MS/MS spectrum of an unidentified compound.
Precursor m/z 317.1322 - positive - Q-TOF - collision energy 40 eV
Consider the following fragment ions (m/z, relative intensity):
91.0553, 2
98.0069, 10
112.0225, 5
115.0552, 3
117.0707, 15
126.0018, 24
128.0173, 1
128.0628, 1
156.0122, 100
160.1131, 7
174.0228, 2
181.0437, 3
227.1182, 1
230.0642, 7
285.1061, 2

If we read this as [M+H]+, the neutral should be 317.1322 - 1.0073 = 316.1249 Da.
Accurate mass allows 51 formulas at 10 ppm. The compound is C17H20N2O2S (+1.2 ppm, 9 rings plus double bonds).
What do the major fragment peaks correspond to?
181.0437 C8H9N2OS+, loss of C9H12O
160.1131 C11H14N+, loss of C6H7NO2S
156.0122 C6H6NO2S+, loss of C11H15N
126.0018 C5H4NOS+, loss of C12H17NO
117.0707 C9H9+, loss of C8H12N2O2S
112.0225 C5H6NS+, loss of C12H15NO2
98.0069 C4H4NS+, loss of C13H17NO2
Identified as 1-[2-(methoxymethyl)-1,3-thiazole-4-carbonyl]-4-phenylpiperidine (C17H20N2O2S); SMILES: COCc1nc(C(=O)N2CCC(c3ccccc3)CC2)cs1
